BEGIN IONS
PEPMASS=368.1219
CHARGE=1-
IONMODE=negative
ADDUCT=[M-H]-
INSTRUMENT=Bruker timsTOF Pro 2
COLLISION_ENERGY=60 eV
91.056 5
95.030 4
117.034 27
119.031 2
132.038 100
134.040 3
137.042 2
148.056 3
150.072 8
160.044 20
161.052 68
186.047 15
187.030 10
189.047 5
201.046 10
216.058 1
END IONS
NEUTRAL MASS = 369.1289
PRECURSOR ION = C20H16F2N3O2-
FRAGMENTS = 189.047 C10H6FN2O-, 186.047 C10H5FN3-, 161.052 C9H6FN2-, 160.044 C9H5FN2-, 150.072 C9H9FN-, 117.034 C8H5O-, 95.030 C6H4F-, 91.056 C7H7-
FORMULA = C20H17F2N3O2
RDBE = 13
GROUPS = amide; benzene ring; morpholine; pyrazole; aryl fluoride
SMILES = O=C(c1c[nH]nc1-c1ccc(F)cc1)N1CCOC(c2ccc(F)cc2)C1
